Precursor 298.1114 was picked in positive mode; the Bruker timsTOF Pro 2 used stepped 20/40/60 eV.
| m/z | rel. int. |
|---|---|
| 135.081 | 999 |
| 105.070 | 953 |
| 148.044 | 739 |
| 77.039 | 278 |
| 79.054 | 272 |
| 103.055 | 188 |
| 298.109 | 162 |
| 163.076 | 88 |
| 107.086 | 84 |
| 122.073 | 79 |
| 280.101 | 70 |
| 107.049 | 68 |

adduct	[M+H]+
neutral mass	297.1035
precursor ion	C14H20NO4S+
fragments	163.076 C10H11O2+; 148.044 C5H10NO2S+; 135.081 C9H11O+; 107.086 C8H11+; 105.070 C8H9+; 103.055 C8H7+; 79.054 C6H7+; 77.039 C6H5+
diagnostic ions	77.039 = phenyl
formula	C14H19NO4S
rdbe	6
groups	amide; sulfone; benzene ring
smiles	Cc1ccc(OCC(=O)NC2CCS(=O)(=O)C2)c(C)c1
name	2-(2,4-dimethylphenoxy)-N-(1,1-dioxo-1lambda6-thiolan-3-yl)acetamide
